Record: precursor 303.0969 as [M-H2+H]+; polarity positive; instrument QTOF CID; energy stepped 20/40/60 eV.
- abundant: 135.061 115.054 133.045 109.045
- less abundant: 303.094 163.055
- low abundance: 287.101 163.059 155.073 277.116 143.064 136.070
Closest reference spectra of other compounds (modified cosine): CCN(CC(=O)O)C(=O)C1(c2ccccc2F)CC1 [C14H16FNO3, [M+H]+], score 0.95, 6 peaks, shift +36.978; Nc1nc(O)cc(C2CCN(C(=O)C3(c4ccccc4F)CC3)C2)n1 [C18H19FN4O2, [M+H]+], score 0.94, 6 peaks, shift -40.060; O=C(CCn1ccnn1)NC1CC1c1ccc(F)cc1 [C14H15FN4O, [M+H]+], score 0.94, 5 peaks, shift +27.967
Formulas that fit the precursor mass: C16H17FN2OS (+2.3 ppm), C21H14F2 (-3.6 ppm), C8H21FN4O3S2 (+4.5 ppm); 49 CHNOPSFCl formulas within 10 ppm
What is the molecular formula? C16H17FN2OS
PRECURSOR_FORMULA: C16H16FN2OS+
What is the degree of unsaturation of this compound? 9
Contained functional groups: amide; benzene ring; thiazole; aryl fluoride
What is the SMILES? CC(C)c1csc(NC(=O)C2(c3ccc(F)cc3)CC2)n1
